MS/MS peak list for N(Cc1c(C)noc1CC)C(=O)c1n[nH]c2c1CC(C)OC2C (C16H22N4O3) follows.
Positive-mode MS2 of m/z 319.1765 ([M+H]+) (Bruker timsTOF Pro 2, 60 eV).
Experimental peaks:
# MZ|Relative intensity
77.039|10
79.054|2
80.050|20
112.077|2
135.056|100
179.082|22
202.099|3
Ion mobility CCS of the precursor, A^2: 260.8
